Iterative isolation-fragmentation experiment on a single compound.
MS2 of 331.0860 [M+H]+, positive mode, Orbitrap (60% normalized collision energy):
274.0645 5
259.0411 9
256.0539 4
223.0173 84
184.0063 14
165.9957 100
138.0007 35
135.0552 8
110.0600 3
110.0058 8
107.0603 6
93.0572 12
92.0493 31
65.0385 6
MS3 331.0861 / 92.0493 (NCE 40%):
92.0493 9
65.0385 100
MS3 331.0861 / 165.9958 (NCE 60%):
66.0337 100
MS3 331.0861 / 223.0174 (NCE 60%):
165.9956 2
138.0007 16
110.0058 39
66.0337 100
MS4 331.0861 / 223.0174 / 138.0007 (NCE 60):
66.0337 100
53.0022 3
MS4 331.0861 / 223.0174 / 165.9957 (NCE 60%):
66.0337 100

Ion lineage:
C15H15N4O3S+, minus C9H9N3O3S gives C6H6N+
C15H15N4O3S+, minus C8H11N3O gives C7H4NO2S+
C15H15N4O3S+, minus C6H8N2 gives C9H7N2O3S+, minus C2H3NO gives C7H4NO2S+
Q: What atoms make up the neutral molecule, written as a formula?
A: C15H14N4O3S
Q: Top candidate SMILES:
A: Cn1c(=O)c2cc(C(=O)NCc3cccnc3)sc2n(C)c1=O
